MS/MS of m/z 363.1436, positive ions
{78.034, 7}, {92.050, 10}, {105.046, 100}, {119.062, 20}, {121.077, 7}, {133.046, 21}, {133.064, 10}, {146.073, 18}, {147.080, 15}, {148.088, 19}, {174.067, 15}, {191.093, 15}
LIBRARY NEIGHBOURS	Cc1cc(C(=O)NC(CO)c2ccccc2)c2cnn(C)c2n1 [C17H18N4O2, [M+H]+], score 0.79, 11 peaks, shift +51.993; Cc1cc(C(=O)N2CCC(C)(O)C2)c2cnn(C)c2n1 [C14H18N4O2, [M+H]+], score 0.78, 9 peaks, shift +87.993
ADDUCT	[M+H]+
NEUTRAL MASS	362.1354
FORMULA	C18H17F3N4O
FRAGMENTS	191.093 C9H11N4O+, 174.067 C9H8N3O+, 133.064 C9H9O+
RDBE	11
SMILES	Cc1cc(C(=O)NC(C)c2cccc(C(F)(F)F)c2)c2cnn(C)c2n1
INSTRUMENT	Bruker timsTOF Pro 2
COLLISION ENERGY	60 eV
CCS	187.7
